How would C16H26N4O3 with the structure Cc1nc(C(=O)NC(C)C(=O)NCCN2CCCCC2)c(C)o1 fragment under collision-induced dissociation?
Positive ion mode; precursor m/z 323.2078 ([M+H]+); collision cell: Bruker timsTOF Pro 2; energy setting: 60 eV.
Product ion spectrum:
big peaks (above 30% of base peak) at m/z 124.0396.
mid-size peaks (5-30%) at m/z 82.0286	112.1122.
small peaks (below 5%) at m/z 96.0445.
CCS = 176.6
